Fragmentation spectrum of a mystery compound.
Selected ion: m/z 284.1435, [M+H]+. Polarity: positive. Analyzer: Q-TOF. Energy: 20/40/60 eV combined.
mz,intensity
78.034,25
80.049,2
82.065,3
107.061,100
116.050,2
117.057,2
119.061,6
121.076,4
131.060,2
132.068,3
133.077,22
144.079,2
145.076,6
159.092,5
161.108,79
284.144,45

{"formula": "C13H21N3O2S", "groups": "aniline nitrogen; sulfonamide; pyridine; piperidine", "smiles": "CCN(C1CCN(c2ccccn2)CC1)S(C)(=O)=O"}
